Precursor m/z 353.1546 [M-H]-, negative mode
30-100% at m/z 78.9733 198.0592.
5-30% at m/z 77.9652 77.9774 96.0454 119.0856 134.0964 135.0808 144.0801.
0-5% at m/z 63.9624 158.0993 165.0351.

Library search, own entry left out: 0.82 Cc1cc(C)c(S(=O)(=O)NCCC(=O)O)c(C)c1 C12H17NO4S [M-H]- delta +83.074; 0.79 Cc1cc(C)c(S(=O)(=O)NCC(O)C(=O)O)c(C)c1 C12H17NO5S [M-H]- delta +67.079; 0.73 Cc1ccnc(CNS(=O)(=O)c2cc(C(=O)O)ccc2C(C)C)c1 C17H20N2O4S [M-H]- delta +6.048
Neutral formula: C17H26N2O4S
Annotated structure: CCOC1CC1NC(=O)CCNS(=O)(=O)c1c(C)cc(C)cc1C
Which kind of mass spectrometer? Bruker timsTOF Pro 2
Collision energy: 60 eV
Collision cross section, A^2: 188.4
